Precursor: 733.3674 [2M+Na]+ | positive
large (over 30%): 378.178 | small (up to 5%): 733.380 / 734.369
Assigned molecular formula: C20H25N3O3. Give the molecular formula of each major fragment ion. 378.178 C20H25N3NaO3+. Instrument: Bruker timsTOF Pro 2. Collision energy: 20 eV. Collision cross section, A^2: 269.3.
